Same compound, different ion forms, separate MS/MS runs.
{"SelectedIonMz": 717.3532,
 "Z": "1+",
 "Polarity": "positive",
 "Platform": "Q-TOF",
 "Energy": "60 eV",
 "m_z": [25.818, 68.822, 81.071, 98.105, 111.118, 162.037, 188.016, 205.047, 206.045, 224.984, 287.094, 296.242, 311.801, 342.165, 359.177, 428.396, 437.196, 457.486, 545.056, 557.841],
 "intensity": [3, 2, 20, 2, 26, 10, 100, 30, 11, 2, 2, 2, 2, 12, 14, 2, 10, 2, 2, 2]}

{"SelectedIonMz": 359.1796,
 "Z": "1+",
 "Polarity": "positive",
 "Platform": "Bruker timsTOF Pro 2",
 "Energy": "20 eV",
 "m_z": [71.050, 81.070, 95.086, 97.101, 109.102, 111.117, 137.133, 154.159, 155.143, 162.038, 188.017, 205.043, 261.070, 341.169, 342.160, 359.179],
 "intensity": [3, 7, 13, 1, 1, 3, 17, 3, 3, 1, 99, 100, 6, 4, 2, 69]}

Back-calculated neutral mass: 358.1730 from 717.3532 as [2M+H]+, 358.1723 from 359.1796 as [M+H]+.
FORMULA	C20H26N2O2S
FRAGMENTS	from the [2M+H]+ precursor, 188.016 C10H6NOS+, 162.037 C9H8NS+, 111.118 C8H15+, 81.071 C6H9+
SMILES	CCC(CC)C1CC(NC(=O)c2ccc(-c3cscn3)cc2)CCO1
